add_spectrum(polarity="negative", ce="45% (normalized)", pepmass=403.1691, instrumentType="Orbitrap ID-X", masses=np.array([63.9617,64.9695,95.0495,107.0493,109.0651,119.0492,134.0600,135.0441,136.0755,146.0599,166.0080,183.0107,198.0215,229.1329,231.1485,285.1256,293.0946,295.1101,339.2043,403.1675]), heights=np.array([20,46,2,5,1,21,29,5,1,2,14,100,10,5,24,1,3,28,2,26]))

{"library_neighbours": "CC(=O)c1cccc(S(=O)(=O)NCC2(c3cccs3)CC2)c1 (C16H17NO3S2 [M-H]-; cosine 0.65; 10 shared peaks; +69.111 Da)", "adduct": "[M-H]-", "formula": "C21H28N2O4S", "precursor_ion": "C21H27N2O4S-", "smiles": "CC(=O)c1cccc(S(=O)(=O)NCC2CCN(Cc3cc(C)oc3C)CC2)c1"}
